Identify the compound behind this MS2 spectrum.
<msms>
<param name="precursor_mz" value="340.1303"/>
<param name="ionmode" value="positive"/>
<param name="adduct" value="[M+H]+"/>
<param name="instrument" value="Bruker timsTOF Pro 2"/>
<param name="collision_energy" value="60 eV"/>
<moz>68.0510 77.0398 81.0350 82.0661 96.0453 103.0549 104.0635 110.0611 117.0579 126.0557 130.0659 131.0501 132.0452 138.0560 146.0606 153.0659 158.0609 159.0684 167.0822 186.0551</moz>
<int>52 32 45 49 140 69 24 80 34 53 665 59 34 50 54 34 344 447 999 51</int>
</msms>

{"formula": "C18H17N3O4", "smiles": "CN1C(=O)C2CN(C(=O)Cn3ccc(=O)c4ccccc43)CC2C1=O", "name": "(3aR,6aS)-2-methyl-5-[2-(4-oxo-1,4-dihydroquinolin-1-yl)acetyl]-octahydropyrrolo[3,4-c]pyrrole-1,3-dione"}
